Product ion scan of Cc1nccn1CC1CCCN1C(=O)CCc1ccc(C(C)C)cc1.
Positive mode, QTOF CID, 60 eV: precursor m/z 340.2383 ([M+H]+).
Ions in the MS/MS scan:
77.0392 4 C6H5+
79.0545 4 C6H7+
84.0812 15 C5H10N+
91.0549 23 C7H7+
93.0703 5 C7H9+
103.0547 6 C8H7+
105.0702 100 C8H9+
115.0547 6 C9H7+
117.0705 15 C9H9+
118.0782 18 C9H10+
131.0863 10 C10H11+
133.0656 3 C9H9O+
133.1019 85 C10H13+
258.1868 5 C17H24NO+
